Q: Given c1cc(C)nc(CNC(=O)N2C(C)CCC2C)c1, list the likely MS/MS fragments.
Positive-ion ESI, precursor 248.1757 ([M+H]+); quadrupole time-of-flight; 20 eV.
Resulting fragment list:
149.0719:100[C8H9N2O+] 100.1126:16[C6H14N+] 126.0923:9[C7H12NO+] 106.0660:8[C7H8N+] 248.1764:5[C14H22N3O+] 83.0862:2[C6H11+]
Collision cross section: 158.6
